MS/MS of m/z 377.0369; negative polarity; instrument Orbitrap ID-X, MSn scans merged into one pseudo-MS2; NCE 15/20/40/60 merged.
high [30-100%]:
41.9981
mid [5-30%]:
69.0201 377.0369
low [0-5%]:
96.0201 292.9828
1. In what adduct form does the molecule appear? [M-H]-
2. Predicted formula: C14H15BrN6O2
3. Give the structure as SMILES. CC(C)C(Oc1ccc(Br)cc1)c1noc(Cn2cnnn2)n1
